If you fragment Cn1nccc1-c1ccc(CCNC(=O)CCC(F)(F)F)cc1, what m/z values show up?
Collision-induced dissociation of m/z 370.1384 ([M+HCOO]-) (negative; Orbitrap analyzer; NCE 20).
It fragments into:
Peak m/z	Int. [%]	label
44.9976	100
100.0199	10	C4H3FNO-
284.1202	5	C16H15FN3O-
304.1266	11	C16H16F2N3O-
